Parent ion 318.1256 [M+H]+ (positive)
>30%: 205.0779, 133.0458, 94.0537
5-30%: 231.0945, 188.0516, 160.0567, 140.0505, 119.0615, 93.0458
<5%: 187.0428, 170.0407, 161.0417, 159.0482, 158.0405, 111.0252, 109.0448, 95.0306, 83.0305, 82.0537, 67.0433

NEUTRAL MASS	317.1176
CANDIDATE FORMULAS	C17H20NO3P (+0.8 ppm), C16H16FN3O3 (+2.4 ppm), C9H24N3O5PS (+2.8 ppm), C8H21ClFN7OS (-5.6 ppm), C12H25Cl2NO4 (+7.1 ppm); 51 CHNOPSFCl formulas within 10 ppm
FORMULA	C16H16FN3O3
PRECURSOR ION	C16H17FN3O3+
FRAGMENTS	205.0779 C11H10FN2O+; 188.0516 C11H7FNO+; 160.0567 C10H7FN+
SMILES	CC(=O)NC(C)C(=O)Nc1ccc(Oc2ccc(F)cc2)cn1
NAME	2-acetamido-N-[5-(4-fluorophenoxy)pyridin-2-yl]propanamide
INSTRUMENT	Bruker timsTOF Pro 2
COLLISION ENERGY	60 eV
CCS	176.6
